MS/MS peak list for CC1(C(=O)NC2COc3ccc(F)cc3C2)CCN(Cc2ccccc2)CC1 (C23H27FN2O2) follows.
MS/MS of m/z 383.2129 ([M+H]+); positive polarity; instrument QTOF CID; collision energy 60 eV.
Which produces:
n	Product m/z	I	label
1	91.055	100	C7H7+
2	96.081	8	C6H10N+
Ion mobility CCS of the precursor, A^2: 193.2
